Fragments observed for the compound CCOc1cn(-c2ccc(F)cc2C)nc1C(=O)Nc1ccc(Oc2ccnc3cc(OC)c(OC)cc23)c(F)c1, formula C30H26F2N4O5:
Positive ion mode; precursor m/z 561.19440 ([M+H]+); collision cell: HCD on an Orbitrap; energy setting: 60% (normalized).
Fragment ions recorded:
moz = { 189.07835,247.08780,283.08814,297.06726,299.08285,314.10605,315.11343,325.06168,326.06928,341.09293,352.07257,368.10352 };
h = { 74,4,3,3,3,39,5,6,3,47,3,100 };
